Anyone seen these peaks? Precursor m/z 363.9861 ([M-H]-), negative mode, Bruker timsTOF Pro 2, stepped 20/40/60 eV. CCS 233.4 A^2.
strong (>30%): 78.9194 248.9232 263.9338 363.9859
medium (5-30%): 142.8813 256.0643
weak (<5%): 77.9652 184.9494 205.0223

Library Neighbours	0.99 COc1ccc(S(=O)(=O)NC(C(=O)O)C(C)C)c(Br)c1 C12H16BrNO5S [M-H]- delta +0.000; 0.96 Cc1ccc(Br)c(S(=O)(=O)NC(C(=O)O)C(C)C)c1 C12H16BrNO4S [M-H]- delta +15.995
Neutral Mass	364.9933
Formula	C12H16BrNO5S
Fragments	263.9338 C7H7BrNO3S-; 256.0643 C11H14NO4S-; 248.9232 C7H6BrO3S-; 78.9194 Br-; 77.9652 NO2S-
Name	2-(2-bromo-4-methoxybenzenesulfonamido)pentanoic acid
Smiles	C(CCC)(NS(=O)(=O)c1ccc(OC)cc1Br)C(=O)O
